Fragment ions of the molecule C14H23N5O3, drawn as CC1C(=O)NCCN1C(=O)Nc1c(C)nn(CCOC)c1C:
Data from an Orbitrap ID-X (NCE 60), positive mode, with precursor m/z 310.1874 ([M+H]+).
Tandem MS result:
- s > 30 %: 164.0819 [C8H10N3O+]	59.0489 [C3H7O+]
- m 5–30 %: 68.0492 [C4H6N+]	44.0493 [C2H6N+]	196.1082 [C9H14N3O2+]	80.0492 [C5H6N+]	95.0601 [C5H7N2+]	123.0550 [C6H7N2O+]	121.0758 [C7H9N2+]	136.0869 [C7H10N3+]	138.0661 [C6H8N3O+]	94.0649 [C6H8N+]	121.0394 [C6H5N2O+]	122.0473 [C6H6N2O+]	147.0551 [C8H7N2O+]
